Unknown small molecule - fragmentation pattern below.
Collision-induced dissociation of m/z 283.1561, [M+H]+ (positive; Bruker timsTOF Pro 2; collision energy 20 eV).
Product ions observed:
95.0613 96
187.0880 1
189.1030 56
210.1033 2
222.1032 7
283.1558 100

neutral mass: 282.1481
formula: C16H18N4O
smiles: Cc1c[nH]nc1CN1CCOC(c2cccc(C#N)c2)C1
